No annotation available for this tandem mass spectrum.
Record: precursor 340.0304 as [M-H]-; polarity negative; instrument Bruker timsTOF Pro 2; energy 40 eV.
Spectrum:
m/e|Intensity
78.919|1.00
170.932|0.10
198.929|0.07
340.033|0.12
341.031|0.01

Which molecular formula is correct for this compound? C13H16BrN3O3
Any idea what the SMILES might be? C1CN(C(=O)c2c[nH]c(=O)c(Br)c2)C(C)(C)C(=O)N1C
Substance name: 4-(5-bromo-6-oxo-1,6-dihydropyridine-3-carbonyl)-1,3,3-trimethylpiperazin-2-one
